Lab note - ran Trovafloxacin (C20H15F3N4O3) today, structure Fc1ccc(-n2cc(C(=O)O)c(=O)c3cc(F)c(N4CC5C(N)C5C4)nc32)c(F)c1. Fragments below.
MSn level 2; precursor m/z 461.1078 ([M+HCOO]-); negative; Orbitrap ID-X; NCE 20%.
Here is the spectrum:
w, 0-5%: 270.0474, 284.0626
m, 5-30%: 283.0556, 351.1049, 371.1103
s, 30-100%: 44.9977 [CHO2-]
